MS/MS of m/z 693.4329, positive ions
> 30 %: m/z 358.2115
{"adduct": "[2M+Na]+", "formula": "C18H29N3O3", "instrument": "Bruker timsTOF Pro 2", "collision_energy": "20 eV", "ccs": "258.7"}
